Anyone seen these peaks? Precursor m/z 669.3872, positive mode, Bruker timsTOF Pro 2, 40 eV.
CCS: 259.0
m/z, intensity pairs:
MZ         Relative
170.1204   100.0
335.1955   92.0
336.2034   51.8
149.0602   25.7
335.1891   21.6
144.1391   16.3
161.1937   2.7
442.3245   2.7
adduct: [2M+H]+
formula: C18H26N2O4
fragments: 335.1955 C18H27N2O4+; 149.0602 C9H9O2+; 144.1391 C8H18NO+
smiles: CC(C)CC1COCCN1C(=O)NCc1ccc2c(c1)OCCO2
